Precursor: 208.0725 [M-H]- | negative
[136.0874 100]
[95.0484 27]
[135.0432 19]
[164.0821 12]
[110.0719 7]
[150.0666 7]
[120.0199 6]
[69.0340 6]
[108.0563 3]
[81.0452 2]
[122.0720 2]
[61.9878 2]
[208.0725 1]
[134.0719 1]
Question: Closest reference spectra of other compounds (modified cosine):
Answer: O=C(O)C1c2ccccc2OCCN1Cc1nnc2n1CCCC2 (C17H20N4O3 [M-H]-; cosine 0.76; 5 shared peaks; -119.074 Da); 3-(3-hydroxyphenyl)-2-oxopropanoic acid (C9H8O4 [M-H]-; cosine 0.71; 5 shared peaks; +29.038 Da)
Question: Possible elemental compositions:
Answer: C7H13F2N3S (-0.2 ppm), C9H11N3O3 (-1.3 ppm)
Question: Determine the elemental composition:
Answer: C9H11N3O3
Question: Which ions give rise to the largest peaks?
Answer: 164.0821 C8H10N3O-; 150.0666 C7H8N3O-; 136.0874 C7H10N3-; 135.0432 C6H5N3O-; 120.0199 C5H2N3O-; 110.0719 C5H8N3-; 95.0484 C4H5N3-; 69.0340 C4H5O-
Question: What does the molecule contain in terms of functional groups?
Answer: carboxylic acid; lactam; pyrazole
Question: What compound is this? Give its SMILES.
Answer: Cc1cc2n(n1)CCC(=O)N2CC(=O)O
Question: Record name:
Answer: 2-{2-methyl-5-oxo-4H,5H,6H,7H-pyrazolo[1,5-a]pyrimidin-4-yl}acetic acid
Question: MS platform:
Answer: Orbitrap ID-X
Question: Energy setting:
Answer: 30% (normalized)
